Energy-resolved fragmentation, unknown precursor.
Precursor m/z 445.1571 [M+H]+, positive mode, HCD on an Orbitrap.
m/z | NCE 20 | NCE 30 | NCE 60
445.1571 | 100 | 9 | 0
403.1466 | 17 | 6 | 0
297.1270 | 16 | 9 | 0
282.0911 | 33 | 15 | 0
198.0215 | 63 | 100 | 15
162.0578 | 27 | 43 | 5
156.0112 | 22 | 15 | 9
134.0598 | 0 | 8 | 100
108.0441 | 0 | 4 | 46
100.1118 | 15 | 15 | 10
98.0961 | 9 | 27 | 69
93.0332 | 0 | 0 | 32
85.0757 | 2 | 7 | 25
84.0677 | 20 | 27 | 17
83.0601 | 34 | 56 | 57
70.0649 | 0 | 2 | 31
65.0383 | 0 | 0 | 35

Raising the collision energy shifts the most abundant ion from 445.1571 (C18H29N4O5S2+) to 134.0598 (C8H8NO+).
1. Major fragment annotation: 403.1466 C16H27N4O4S2+; 282.0911 C12H16N3O3S+; 198.0215 C8H8NO3S+; 162.0578 C6H12NO2S+; 156.0112 C6H6NO2S+; 134.0598 C8H8NO+; 100.1118 C6H14N+; 98.0961 C6H12N+
2. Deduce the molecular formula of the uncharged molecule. C18H28N4O5S2
3. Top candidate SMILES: CC(=O)Nc1ccc(S(=O)(=O)N2CCN(S(=O)(=O)N3CCCCCC3)CC2)cc1
